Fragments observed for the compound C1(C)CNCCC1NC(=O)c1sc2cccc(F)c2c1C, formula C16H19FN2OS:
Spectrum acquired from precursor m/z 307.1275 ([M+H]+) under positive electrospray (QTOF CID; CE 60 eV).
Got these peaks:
DOMINANT [over 30%]: 145.011; 165.018 [C9H6FS+]; 193.013 [C10H6FOS+] | INTERMEDIATE [5 to 30%]: 121.046; 133.045 | MINOR [up to 5%]: 98.097 [C6H12N+]; 101.039
CCS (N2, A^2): 174.4
